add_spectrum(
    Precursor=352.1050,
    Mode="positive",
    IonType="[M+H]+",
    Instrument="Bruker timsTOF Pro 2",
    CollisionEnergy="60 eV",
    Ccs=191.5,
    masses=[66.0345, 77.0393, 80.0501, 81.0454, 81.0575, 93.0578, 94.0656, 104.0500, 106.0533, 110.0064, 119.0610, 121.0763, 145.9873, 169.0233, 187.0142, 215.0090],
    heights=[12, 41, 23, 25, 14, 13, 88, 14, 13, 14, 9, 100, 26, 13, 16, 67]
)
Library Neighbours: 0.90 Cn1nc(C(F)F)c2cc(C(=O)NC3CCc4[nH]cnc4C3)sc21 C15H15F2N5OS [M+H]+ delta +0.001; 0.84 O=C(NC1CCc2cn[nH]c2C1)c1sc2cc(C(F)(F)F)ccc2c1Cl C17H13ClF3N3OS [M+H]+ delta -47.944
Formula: C15H15F2N5OS
Fragments: 215.0090 C8H5F2N2OS+, 187.0142 C7H5F2N2S+, 121.0763 C7H9N2+, 104.0500 C7H6N+, 94.0656 C6H8N+
Smiles: Cn1nc(C(F)F)c2cc(C(=O)NC3CCc4[nH]ncc4C3)sc21
